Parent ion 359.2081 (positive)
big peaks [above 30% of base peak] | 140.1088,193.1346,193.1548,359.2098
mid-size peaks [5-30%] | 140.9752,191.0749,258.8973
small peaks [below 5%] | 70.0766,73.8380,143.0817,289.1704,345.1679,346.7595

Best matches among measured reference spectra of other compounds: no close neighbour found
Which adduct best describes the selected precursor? [M+H]+
Which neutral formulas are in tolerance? C19H26N4O3 (+0.9 ppm), C12H26N10OS (-1.0 ppm), C16H33ClF2N2S (-3.6 ppm), C12H23FN10O2 (+5.2 ppm), C15H22N10O (+8.4 ppm); 45 CHNOPSFCl formulas within 10 ppm
Molecular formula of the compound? C19H26N4O3
Fragmentation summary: 143.0817 C6H11N2O2+; 140.1088 C8H14NO+
Any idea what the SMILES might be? CC(C)(C)C(=O)N1CCCC1C(=O)Nc1cccc(N2CCNC2=O)c1
Instrument: Bruker timsTOF Pro 2
Which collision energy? 20 eV
Collision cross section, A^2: 257.5
